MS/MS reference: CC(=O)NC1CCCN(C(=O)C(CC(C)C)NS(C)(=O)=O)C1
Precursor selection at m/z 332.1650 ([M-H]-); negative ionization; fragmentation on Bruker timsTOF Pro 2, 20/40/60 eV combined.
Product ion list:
[63.9633, 6%] = O2S- | [78.9868, 41%] = CH3O2S- | [93.9967, 2%] = CH4NO2S- | [120.0253, 2%] | [139.0877, 17%] = C7H11N2O- |
[141.1035, 40%] = C7H13N2O- | [162.0596, 18%] = C6H12NO2S- | [190.0542, 3%] = C7H12NO3S- | [290.1545, 2%] = C12H24N3O3S- | [332.1656, 100%] = C14H26N3O4S-
Ion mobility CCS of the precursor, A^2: 176.7
